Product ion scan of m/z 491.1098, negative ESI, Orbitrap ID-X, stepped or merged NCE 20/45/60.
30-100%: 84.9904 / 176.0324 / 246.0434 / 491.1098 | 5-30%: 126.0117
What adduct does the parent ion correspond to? [M-H]-
From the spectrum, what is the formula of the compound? C23H20ClF3N4O3
Best-matching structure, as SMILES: O=C(Nc1ccc(OC(F)(F)F)cc1)C1CCCN(c2ccc(=O)n(-c3cccc(Cl)c3)n2)C1
